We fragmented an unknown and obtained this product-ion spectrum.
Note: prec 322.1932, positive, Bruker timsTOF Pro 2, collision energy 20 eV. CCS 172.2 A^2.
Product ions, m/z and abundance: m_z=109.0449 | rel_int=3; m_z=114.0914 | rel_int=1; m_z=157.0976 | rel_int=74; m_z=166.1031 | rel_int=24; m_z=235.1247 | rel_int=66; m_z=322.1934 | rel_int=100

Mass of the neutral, [M+H]+ basis: 322.1932 - 1.0073 = 321.1859 Da
At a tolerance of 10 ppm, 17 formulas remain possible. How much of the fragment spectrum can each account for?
C17H24FN3O2 +2.1 ppm, 100%
C10H21F2N9O +6.9 ppm, 56%
C12H27N5O3S +7.7 ppm, 84%
Formula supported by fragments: C17H24FN3O2, +2.1 ppm, RDBE 7.
Fragment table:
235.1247 C13H16FN2O+, loss of morpholine (C4H9NO)
166.1031 C10H13FN+, loss of C7H12N2O2
157.0976 C7H13N2O2+, loss of C10H12FN
The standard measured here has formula C17H24FN3O2 and structure O=C(NCCN1CCOCC1)N(Cc1ccccc1F)C1CC1.
